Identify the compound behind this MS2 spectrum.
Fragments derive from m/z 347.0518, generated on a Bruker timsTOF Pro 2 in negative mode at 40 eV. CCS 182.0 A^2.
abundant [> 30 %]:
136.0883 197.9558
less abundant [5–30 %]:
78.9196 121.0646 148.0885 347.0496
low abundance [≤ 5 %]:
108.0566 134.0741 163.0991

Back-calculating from [M-H]-, 347.0518 + 1.0073 yields a neutral mass of 348.0591 Da.
The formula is C15H17BrN4O (+1.4 ppm, RDBE 9).
Explained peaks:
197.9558 C7H5BrNO-, loss of C8H11N3
163.0991 C8H11N4-, loss of C7H5BrO
148.0885 C8H10N3-, loss of C7H6BrNO
136.0883 C7H10N3-, loss of C8H6BrNO
78.9196 Br-, loss of C15H16N4O; bromide
Best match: 1-(4-bromobenzoyl)-4-(5-methyl-1H-1,2,4-triazol-3-yl)piperidine (C15H17BrN4O), SMILES Cc1nc(C2CCN(C(=O)c3ccc(Br)cc3)CC2)n[nH]1
